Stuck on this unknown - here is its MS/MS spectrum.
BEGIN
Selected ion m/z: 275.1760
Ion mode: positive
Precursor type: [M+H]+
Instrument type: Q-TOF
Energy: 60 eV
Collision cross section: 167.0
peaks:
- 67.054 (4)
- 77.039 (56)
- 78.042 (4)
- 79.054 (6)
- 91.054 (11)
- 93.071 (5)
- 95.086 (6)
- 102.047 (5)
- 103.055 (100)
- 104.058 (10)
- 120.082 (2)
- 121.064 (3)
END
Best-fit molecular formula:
C16H22N2O2
Give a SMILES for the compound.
C(CC1=CCCC1)NC(=O)NC(CO)c1ccccc1
